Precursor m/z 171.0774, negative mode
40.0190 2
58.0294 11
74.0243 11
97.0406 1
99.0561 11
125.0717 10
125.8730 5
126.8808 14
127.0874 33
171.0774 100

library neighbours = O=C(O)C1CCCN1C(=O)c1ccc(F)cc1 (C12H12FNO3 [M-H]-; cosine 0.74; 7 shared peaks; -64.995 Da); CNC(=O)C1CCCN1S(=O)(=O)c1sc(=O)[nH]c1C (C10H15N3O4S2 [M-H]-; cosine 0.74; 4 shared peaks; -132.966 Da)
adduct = [M-H]-
neutral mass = 172.0848
formula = C7H12N2O3
precursor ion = C7H11N2O3-
diagnostic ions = 74.0243 = glycinate
class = Amino acids, peptides, and analogues
np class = Amino acids and Peptides / Small peptides
name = H-pro-gly-oh
smiles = O=C(O)CNC(=O)C1CCCN1
reported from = Homo sapiens
instrument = Orbitrap ID-X, MSn scans merged into one pseudo-MS2
collision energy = stepped or merged NCE 20/30/40/60
